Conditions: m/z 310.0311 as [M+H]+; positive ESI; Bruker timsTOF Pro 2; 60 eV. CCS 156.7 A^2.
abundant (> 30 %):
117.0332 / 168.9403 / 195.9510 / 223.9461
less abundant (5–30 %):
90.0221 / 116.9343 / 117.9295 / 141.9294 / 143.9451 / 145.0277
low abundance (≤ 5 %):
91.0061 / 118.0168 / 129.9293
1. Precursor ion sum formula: C11H13BrN5O+
2. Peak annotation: 223.9461 C7H3BrN3O+; 195.9510 C6H3BrN3+; 145.0277 C7H3N3O+
3. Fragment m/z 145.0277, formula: C7H3N3O+
4. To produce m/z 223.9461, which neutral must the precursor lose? C4H10N2
5. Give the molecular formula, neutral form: C11H12BrN5O
6. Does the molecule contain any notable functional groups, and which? amide, secondary amine, piperazine, pyrazole, pyrimidine, aryl bromide
7. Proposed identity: 1-{6-bromopyrazolo[1,5-a]pyrimidine-3-carbonyl}piperazine
8. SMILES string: O=C(c1cnn2cc(Br)cnc12)N1CCNCC1
